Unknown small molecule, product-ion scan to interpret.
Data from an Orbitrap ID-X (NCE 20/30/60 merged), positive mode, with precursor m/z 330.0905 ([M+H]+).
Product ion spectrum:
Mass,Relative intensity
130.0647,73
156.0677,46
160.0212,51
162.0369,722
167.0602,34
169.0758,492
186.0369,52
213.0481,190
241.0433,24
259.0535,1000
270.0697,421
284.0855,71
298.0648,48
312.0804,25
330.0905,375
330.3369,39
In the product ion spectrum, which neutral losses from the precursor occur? CH4O (methanol) to 298.0648, CH2O2 (formic acid (or H2O + CO)) to 284.0855. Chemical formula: C16H15N3O3S. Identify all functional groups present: ester, amide, methoxy, benzene ring, indole, thiazole. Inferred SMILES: COC(=O)CNC(=O)c1csc(-c2cc3ccccc3n2C)n1.
